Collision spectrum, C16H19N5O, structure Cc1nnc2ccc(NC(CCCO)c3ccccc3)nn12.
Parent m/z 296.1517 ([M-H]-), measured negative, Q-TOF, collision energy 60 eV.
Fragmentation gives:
89.0152 82
105.0456 91
106.0422 201
133.0523 999 C6H5N4-
